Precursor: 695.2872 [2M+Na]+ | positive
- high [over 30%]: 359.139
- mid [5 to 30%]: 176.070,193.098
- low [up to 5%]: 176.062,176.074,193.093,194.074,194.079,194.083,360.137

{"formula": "C17H21FN2O4", "precursor_ion": "C34H42F2N4NaO8+", "groups": "carboxylic acid, amide, lactam, benzene ring, aryl fluoride", "smiles": "CC(NC(=O)CN1CCCCCC1=O)(C(=O)O)c1ccc(F)cc1", "instrument": "Bruker timsTOF Pro 2", "collision_energy": "40 eV", "ccs": "254.2"}
